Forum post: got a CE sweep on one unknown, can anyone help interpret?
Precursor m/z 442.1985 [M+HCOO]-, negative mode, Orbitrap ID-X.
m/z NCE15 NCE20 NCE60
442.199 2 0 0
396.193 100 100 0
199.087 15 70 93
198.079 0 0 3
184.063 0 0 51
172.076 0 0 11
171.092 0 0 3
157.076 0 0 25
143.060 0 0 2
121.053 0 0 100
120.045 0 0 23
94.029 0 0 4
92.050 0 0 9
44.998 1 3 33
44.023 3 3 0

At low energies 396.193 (C22H26N3O4-) dominates the spectrum; 121.053 (C7H7NO-) does so at high energies.
fragments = 396.193 C22H26N3O4-, 199.087 C12H11N2O-, 172.076 C11H10NO-, 157.076 C10H9N2-, 121.053 C7H7NO-, 120.045 C7H6NO-
formula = C22H27N3O4
smiles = Cc1cc(Oc2ccncc2)ccc1NC(=O)NCC12CCC(CO)(CC1)OC2
